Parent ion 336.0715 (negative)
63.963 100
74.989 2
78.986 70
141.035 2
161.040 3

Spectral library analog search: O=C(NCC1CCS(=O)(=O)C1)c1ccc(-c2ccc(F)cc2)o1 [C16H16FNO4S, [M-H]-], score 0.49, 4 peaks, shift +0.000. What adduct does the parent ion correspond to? [M-H]-. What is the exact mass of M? 337.0784. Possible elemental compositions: C9H16FN7O2S2 (-0.9 ppm), C16H16FNO4S (+1.1 ppm), C14H18F3NOS2 (+1.7 ppm), C9H19ClF2N3O4P (+5.3 ppm), C9H17F2NO10 (-9.7 ppm); 82 CHNOPSFCl formulas within 10 ppm. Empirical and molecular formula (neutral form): C16H16FNO4S. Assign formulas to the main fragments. 78.986 CH3O2S-; 63.963 O2S-. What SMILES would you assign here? CC1(NC(=O)c2ccc(-c3ccc(F)cc3)o2)CCS(=O)(=O)C1. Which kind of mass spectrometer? Bruker timsTOF Pro 2. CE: 60 eV. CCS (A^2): 181.2.
